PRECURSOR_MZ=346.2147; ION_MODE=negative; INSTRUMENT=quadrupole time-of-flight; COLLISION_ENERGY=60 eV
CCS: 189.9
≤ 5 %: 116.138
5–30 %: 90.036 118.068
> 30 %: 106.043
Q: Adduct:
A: [M-H]-
Q: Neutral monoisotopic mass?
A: 347.2209
Q: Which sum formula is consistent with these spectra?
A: C19H29N3O3
Q: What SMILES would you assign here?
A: COc1ccccc1CCNC(=O)CNC(=O)NC1CCC(C)CC1
